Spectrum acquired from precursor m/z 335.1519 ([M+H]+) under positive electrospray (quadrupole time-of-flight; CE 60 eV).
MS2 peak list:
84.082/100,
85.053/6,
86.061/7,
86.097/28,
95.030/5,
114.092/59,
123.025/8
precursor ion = C16H20FN4O3+
fragments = 114.092 C6H12NO+, 95.030 C6H4F+, 86.097 C5H12N+, 86.061 C4H8NO+, 84.082 C5H10N+
formula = C16H19FN4O3
rdbe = 9
groups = amide, tertiary amine, benzene ring, morpholine, aryl fluoride
smiles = CCN1CCOC(C(=O)NCc2noc(-c3ccccc3F)n2)C1
